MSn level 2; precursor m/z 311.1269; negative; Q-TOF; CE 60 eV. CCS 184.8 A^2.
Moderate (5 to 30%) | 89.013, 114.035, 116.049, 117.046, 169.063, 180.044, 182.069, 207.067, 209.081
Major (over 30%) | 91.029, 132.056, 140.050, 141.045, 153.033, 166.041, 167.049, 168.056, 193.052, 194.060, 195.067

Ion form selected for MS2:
[M-H]-
Formula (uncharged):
C15H16N6O2
Which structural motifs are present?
carboxylic acid, pyridine, pyrazole
Structure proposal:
c12c(C(=O)O)cc(C=Cc3cnnn3CC)nc1n(C)nc2C
